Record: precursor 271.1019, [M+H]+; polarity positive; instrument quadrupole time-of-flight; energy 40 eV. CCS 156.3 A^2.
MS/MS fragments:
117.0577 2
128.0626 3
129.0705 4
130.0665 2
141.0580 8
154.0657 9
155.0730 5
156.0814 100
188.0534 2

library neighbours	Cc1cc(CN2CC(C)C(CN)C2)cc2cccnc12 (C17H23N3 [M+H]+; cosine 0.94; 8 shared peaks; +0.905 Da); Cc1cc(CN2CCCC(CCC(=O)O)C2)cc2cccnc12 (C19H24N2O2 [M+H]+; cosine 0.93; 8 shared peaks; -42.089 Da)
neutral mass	270.0939
candidate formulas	C14H14N4S (+2.6 ppm), C8H16F2N4O2S (-5.8 ppm), C16H15ClN2 (+8.3 ppm); 26 CHNOPSFCl formulas within 10 ppm
formula	C14H14N4S
precursor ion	C14H15N4S+
fragments	156.0814 C11H10N+, 155.0730 C11H9N+, 154.0657 C11H8N+, 141.0580 C10H7N+
name	6-methyl-8-{[(4-methyl-4H-1,2,4-triazol-3-yl)sulfanyl]methyl}quinoline
smiles	Cc1cc(CSc2nncn2C)c2ncccc2c1
